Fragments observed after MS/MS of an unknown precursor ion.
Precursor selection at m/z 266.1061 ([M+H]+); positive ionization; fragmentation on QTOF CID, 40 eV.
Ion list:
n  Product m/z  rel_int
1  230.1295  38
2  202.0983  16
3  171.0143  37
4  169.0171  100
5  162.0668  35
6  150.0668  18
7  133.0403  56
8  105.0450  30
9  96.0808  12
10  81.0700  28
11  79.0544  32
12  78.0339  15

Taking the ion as [M+H]+, the neutral mass is 266.1061 - 1.0073 = 265.0988 Da.
Formula: C13H16ClN3O, +2.4 ppm, RDBE 7 (one of 18 candidates at 10 ppm).
Interpretation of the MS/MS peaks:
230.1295 C13H16N3O+, loss of hydrogen chloride (ClH)
169.0171 C7H6ClN2O+, loss of C6H11N
162.0668 C8H8N3O+, loss of C5H9Cl
133.0403 C7H5N2O+, loss of C6H12ClN
105.0450 C6H5N2+, loss of C7H12ClNO
81.0700 C6H9+, loss of C7H8ClN3O
79.0544 C6H7+, loss of C7H10ClN3O
Here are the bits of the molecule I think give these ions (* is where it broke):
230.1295 *c1cncc(NC(=O)N2CCCC3CC32)c1C
169.0171 *C(=O)Nc1cncc(Cl)c1C
133.0403 *C(=O)Nc1cncc(*)c1C
105.0450 *Nc1cncc(*)c1C
Output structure Cc1c(Cl)cncc1NC(=O)N1CCCC2CC21, formula C13H16ClN3O.
